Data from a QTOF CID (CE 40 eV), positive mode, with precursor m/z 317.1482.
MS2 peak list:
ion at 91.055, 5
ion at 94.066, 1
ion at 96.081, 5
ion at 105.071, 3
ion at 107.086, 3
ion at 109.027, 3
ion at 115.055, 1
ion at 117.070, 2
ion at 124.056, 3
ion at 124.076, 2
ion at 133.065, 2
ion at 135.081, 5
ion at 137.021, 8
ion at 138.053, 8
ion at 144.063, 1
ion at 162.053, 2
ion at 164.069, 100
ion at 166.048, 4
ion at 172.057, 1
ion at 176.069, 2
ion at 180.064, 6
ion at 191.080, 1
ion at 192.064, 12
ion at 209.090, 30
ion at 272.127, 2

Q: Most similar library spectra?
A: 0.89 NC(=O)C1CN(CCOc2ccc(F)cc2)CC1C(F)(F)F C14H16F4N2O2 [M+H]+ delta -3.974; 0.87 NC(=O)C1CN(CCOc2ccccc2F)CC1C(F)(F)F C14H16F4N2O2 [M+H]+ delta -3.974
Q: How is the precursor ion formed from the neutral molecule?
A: [M+H]+
Q: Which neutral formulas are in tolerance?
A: C15H19F3N2O2 (+3.4 ppm), C17H20N2O4 (-4.4 ppm), C11H26FN2O3PS (+7.4 ppm); 43 CHNOPSFCl formulas within 10 ppm
Q: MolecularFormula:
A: C15H19F3N2O2
Q: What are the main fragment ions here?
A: 209.090 C8H12F3N2O+, 192.064 C8H9F3NO+, 164.069 C7H9F3N+, 138.053 C5H7F3N+, 137.021 C5H4F3O+
Q: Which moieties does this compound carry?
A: amide, tertiary amine, benzene ring, pyrrolidine, trifluoromethyl
Q: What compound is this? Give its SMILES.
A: Cc1cccc(OCCN2CC(C(N)=O)C(C(F)(F)F)C2)c1
